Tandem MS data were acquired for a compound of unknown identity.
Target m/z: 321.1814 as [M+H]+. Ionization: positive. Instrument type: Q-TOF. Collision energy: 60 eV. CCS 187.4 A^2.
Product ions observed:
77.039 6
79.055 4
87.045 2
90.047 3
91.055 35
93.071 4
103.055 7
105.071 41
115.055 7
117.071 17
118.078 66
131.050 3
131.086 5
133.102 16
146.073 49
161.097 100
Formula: C17H24N2O4. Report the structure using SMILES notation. CC(=O)OCCNC(=O)CNC(=O)c1ccc(C(C)(C)C)cc1.
